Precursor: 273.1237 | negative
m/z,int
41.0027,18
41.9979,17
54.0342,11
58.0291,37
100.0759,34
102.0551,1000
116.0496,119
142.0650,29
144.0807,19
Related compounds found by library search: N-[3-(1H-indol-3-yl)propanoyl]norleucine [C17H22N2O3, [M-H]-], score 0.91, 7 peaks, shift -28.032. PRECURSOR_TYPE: [M-H]-. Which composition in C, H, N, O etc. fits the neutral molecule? C15H18N2O3. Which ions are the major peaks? 116.0496 C8H6N-; 102.0551 C4H8NO2-; 100.0759 C5H10NO-; 58.0291 C2H4NO-. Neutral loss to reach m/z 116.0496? C7H11NO3. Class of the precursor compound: Amino acids, peptides, and analogues. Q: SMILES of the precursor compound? CCC(NC(=O)CCc1c[nH]c2ccccc12)C(=O)O. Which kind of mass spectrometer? Orbitrap ID-X. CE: NCE 60.
